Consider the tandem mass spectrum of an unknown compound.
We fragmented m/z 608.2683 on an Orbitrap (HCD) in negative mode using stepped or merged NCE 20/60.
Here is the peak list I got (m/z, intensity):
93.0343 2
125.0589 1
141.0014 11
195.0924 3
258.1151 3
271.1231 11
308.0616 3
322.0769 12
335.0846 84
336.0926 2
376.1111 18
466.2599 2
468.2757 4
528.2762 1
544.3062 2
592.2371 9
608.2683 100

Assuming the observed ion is [M-H]-, M is 608.2683 + 1.0073 = 609.2756 Da.
236 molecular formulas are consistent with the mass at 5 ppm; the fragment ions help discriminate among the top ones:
C28H41F5N3O4P +0.2 ppm, 97%
C26H38F2N9O4P +0.5 ppm, 97%
C28H42ClFN7O3P -0.6 ppm, 99%
C30H39F4N5O2S -0.8 ppm, 96%
C35H39N5O3S -2.9 ppm, 100%
Most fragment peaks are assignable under C35H39N5O3S, so it is kept (-2.9 ppm, RDBE 19).
Fragment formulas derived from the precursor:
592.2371 C34H34N5O3S-, loss of CH4
468.2757 C29H34N5O-, loss of C6H4O2S
335.0846 C19H15N2O2S-, loss of C16H23N3O
141.0014 C6H5O2S-, loss of C29H33N5O
Cleaved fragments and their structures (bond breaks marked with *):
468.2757 *Nc1ccc(-c2ccc(CCCc3nn(Cc4ccc(C(C)(C)C)cc4)c(=O)n3CC)cc2)nc1
335.0846 *CCc1ccc(-c2ccc(NS(=O)(=O)c3ccccc3)cn2)cc1
141.0014 *S(=O)(=O)c1ccccc1
Solution: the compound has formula C35H39N5O3S and SMILES C(C)(C)(C)c1ccc(Cn2nc(CCCc3ccc(-c4ccc(NS(=O)(=O)c5ccccc5)cn4)cc3)n(CC)c2=O)cc1.
